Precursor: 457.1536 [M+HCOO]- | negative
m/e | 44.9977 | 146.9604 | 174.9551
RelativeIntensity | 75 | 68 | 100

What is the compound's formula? C21H21FN4O4. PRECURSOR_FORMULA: C22H22FN4O6-. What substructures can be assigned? amide; benzene ring; piperazine; furan; pyrazole; aryl fluoride. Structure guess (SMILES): c1(C(=O)N2CCN(C(=O)c3nn(-c4ccc(F)cc4)cc3OCC)CC2)ccco1. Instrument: Orbitrap ID-X. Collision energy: stepped or merged NCE 20/30/60.
